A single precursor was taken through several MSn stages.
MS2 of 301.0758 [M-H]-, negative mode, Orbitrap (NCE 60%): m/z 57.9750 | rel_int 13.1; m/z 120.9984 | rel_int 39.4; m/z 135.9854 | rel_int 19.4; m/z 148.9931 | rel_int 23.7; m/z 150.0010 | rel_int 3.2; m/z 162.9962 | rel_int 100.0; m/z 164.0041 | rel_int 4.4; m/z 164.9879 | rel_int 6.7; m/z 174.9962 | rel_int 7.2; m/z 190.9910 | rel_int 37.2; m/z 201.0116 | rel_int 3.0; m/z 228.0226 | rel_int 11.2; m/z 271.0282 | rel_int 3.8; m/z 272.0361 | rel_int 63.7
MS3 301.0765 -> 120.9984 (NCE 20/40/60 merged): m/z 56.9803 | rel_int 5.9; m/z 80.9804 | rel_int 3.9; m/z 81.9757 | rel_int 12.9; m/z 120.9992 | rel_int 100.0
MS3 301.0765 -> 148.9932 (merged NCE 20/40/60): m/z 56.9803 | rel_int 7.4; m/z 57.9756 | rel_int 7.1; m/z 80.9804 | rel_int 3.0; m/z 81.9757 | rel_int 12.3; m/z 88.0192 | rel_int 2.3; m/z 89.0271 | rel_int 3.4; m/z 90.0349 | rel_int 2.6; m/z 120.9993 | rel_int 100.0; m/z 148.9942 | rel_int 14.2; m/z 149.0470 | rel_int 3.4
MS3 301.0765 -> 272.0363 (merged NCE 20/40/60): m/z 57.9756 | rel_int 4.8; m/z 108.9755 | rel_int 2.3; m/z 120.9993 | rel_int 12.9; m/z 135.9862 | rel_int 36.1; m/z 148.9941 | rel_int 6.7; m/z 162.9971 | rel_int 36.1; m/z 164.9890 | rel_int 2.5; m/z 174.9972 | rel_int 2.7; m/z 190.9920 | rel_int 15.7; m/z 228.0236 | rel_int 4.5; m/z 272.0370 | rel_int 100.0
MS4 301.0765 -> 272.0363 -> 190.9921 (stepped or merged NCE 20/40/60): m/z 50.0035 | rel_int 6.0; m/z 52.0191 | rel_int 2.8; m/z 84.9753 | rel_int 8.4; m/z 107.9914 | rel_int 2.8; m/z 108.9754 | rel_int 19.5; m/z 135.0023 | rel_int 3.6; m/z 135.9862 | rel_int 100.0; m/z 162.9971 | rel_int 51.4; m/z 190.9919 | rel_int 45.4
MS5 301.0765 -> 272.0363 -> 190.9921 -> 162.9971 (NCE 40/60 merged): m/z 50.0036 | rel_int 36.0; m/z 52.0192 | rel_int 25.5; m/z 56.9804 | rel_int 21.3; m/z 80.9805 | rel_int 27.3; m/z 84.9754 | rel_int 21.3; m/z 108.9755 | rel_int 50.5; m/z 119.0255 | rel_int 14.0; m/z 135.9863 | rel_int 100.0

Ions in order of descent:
C14H13N4O2S- -(C8H10N3O2)-> C6H3NS-
C14H13N4O2S- -(C2H5)-> C12H8N4O2S- -(C4H5N2)-> C8H3N2O2S- -(CO)-> C7H3N2OS-
Q: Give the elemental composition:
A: C14H14N4O2S
Q: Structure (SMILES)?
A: CCOc1ccc2nc(NC(=O)c3ccnn3C)sc2c1
